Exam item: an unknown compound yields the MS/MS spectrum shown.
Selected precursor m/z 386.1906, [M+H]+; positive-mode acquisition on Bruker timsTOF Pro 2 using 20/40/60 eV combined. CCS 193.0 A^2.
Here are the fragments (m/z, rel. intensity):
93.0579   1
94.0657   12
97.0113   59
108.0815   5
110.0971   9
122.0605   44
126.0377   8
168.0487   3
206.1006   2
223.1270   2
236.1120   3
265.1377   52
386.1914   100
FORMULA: C21H27N3O2S
NAME: N-{6-[(3-hydroxy-6-methylpyridin-2-yl)methyl]-6-azaspiro[2.5]octan-1-yl}-N-[(thiophen-3-yl)methyl]acetamide
SMILES: CC(=O)N(Cc1ccsc1)C1CC12CCN(Cc1nc(C)ccc1O)CC2
